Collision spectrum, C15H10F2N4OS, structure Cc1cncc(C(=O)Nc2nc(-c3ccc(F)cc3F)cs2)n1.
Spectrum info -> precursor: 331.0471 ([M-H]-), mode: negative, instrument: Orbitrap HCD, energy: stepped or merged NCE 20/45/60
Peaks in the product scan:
strong (>30%): 161.046 191.008 [C9H4FN2S-] 331.047 [C15H9F2N4OS-]
medium (5-30%): 190.000 [C9H3FN2S-] 284.029 [C14H7FN3OS-] 311.040 [C15H8FN4OS-]
weak (<5%): 168.992 270.013
